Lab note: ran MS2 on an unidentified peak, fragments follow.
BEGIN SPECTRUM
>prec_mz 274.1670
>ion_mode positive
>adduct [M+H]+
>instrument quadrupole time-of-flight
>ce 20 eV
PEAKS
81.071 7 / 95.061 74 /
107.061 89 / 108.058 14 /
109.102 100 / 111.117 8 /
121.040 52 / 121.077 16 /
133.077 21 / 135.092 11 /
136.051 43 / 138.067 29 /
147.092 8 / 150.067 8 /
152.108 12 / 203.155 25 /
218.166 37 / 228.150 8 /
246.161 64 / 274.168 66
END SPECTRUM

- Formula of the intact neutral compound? C14H19N5O
- Structure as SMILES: CC1(C)CCC(NC(=O)c2ccc3nnnn3c2)CC1
